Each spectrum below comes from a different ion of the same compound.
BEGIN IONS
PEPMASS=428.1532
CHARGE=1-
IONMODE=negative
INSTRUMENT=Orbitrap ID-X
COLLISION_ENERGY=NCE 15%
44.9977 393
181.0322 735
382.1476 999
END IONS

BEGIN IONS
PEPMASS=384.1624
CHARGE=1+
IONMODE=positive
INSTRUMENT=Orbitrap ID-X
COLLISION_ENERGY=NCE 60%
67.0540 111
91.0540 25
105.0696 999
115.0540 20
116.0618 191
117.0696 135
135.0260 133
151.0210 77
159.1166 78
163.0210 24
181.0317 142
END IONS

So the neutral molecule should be 383.1550 from 428.1532 as [M+HCOO]-, 383.1551 from 384.1624 as [M+H]+.
Provide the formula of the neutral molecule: C22H25NO3S
Which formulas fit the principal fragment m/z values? from the [M+H]+ precursor, 181.0317 C9H9O2S+, 135.0260 C8H7S+, 117.0696 C9H9+, 116.0618 C9H8+, 105.0696 C8H9+
Structure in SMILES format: Cc1cccc(C2(NC(=O)C3CCS(=O)(=O)c4ccccc43)CCCC2)c1
